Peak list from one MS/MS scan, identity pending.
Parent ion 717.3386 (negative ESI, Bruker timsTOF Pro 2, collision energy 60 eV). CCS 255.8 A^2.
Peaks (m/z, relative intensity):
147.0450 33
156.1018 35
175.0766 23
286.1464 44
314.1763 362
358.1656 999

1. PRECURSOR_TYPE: [2M-H]-
2. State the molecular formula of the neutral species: C20H25NO5
3. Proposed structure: O=C(O)CCC1CCCCN1C(=O)C1CC1c1ccc2c(c1)OCCO2
4. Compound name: 3-{1-[2-(2,3-dihydro-1,4-benzodioxin-6-yl)cyclopropanecarbonyl]piperidin-2-yl}propanoic acid
